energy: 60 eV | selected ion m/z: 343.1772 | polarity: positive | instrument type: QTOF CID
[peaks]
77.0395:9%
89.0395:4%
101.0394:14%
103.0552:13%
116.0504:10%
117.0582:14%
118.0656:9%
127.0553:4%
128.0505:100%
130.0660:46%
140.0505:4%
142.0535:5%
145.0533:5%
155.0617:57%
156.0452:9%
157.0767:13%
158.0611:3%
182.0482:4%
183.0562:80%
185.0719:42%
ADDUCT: [M+H]+
NEUTRAL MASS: 342.1692
DIAGNOSTIC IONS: 77.0395 = phenyl
FORMULA: C18H22N4O3
SMILES: COCc1c(C(=O)N2CC(C)C(C(N)=O)C2)cnn1-c1ccccc1
